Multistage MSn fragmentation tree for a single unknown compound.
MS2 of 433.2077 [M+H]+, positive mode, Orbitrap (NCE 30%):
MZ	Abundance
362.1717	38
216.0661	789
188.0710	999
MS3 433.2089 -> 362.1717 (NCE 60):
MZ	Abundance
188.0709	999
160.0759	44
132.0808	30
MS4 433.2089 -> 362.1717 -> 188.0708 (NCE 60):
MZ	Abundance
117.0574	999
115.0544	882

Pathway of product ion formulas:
C21H29N4O6+ -(C3H5NO)-> C18H24N3O5+ -(C7H14N2O3)-> C11H10NO2+
Formula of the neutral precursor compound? C21H28N4O6
Compound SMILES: Cc1c(CC(=O)NCCCCC(NC(=O)C(C)N)C(=O)O)c(=O)oc2cc(N)ccc12
State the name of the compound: D-Ala-Lys-AMCA
